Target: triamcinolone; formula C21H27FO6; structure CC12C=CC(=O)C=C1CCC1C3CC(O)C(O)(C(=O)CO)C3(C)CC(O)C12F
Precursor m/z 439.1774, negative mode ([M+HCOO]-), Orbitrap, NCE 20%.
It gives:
m/z | 325.1430 | 337.1433 | 345.1489 | 363.1593 | 375.1592 | 393.1701
Rel. Int. | 0.25 | 0.02 | 1.00 | 0.45 | 0.02 | 0.14
